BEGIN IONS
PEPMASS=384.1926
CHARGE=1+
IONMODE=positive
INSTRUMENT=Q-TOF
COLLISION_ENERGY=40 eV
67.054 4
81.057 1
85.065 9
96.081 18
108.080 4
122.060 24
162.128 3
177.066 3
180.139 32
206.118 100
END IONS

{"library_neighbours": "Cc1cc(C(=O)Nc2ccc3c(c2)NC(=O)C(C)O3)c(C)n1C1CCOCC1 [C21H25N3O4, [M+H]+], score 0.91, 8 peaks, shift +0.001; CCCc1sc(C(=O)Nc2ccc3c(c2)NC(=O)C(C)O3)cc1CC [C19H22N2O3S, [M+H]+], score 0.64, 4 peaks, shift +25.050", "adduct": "[M+H]+", "candidate_formulas": "C14H22F5N7 (-0.9 ppm), C21H25N3O4 (+2.1 ppm), C21H28ClF2NO (+6.7 ppm), C18H35ClFNS2 (-7.9 ppm), C18H27ClFN5O (-9.1 ppm); 68 CHNOPSFCl formulas within 10 ppm", "formula": "C21H25N3O4", "smiles": "Cc1cc(C(=O)Nc2ccc3c(c2)NC(=O)C(C)O3)c(C)n1C1CCCOC1"}
